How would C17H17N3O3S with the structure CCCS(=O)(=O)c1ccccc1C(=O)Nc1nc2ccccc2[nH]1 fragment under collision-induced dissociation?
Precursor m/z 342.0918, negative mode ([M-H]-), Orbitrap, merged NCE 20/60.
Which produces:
63.9619 <12> "O2S-" | 107.0169 <10> "C3H7O2S-" | 130.0417 <4> | 132.0562 <87> "C7H6N3-" | 145.0651 <3> | 158.0354 <17> "C8H4N3O-" | 209.0279 <100> "C10H9O3S-" | 234.0674 <5> "C14H8N3O-" | 282.0813 <6> | 342.0933 <10>
